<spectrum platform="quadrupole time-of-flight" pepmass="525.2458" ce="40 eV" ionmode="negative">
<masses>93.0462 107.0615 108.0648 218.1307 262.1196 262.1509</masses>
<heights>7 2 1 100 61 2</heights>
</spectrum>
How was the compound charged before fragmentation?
[2M-H]-
What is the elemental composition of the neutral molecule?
C13H17N3O3
Name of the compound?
2-[1-(3-methylpyrazine-2-carbonyl)piperidin-2-yl]acetic acid
Structure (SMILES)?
Cc1nccnc1C(=O)N1CCCCC1CC(=O)O
